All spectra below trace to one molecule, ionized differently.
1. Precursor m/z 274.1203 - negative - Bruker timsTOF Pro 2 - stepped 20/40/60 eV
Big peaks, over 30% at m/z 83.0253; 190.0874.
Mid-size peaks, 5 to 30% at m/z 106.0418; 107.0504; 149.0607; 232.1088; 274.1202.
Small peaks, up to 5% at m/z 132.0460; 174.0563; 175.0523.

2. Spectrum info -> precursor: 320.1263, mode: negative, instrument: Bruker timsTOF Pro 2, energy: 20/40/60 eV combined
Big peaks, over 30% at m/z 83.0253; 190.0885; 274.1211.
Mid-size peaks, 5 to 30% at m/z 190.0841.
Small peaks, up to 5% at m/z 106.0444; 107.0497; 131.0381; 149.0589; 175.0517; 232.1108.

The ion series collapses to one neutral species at 275.1276 from 274.1203 as [M-H]-; 275.1281 from 320.1263 as [M+HCOO]-.
Formula	C14H17N3O3
Fragments	from the [M-H]- precursor, 232.1088 C12H14N3O2-, 190.0874 C11H12NO2-, 107.0504 C7H7O-, 106.0418 C5H4N3-, 83.0253 C3H3N2O-
Smiles	n1c(C(C)(C)NC(=O)c2ccc(C)c(O)c2)noc1C
Name	3-hydroxy-4-methyl-N-[2-(5-methyl-1,2,4-oxadiazol-3-yl)propan-2-yl]benzamide
